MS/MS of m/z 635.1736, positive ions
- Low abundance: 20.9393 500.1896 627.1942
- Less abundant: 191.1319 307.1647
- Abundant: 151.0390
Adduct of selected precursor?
[2M+H]+
What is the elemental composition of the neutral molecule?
C17H16ClNO3
Annotate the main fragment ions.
151.0390 C8H7O3+
Double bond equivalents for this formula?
10
Candidate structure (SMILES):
C1CC1(NC(=O)c1occ2c1CCOC2)c1cccc(Cl)c1
Instrument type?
Bruker timsTOF Pro 2
CE:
60 eV
CCS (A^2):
244.7
